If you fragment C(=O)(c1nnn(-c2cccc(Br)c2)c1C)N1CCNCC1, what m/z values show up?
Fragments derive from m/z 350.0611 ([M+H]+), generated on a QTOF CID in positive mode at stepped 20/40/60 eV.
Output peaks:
strong (>30%): 129.0577 130.0652 131.0728 159.0683 [C8H7N4+] 207.9765 235.9711 237.9778 239.9845
medium (5-30%): 113.0712 [C5H9N2O+] 156.0811 236.0073
